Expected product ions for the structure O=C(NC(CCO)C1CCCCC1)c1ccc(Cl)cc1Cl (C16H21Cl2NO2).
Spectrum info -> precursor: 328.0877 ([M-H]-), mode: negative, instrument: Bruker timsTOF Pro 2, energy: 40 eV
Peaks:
- Large, > 30 %: 138.093
- Medium, 5–30 %: 137.098
- Small, ≤ 5 %: 144.960
